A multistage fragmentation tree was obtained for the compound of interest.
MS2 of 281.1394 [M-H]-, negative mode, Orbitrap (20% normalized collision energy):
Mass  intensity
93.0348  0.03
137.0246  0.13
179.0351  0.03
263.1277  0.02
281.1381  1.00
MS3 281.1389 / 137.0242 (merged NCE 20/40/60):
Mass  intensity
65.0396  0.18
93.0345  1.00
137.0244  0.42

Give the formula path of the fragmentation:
C15H21O5-, minus C8H16O2 gives C7H5O3-
FORMULA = C15H22O5
CLASS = Lipids and lipid-like molecules > Prenol lipids > Sesquiterpenoids
NP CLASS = Terpenoids / Sesquiterpenoids / Bisabolane sesquiterpenoids
SMILES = CC(CO)CCCC(C)(O)c1ccc(C(=O)O)cc1O
NAME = 12-Hydroxysydonic acid
MAIN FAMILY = Trichocomaceae
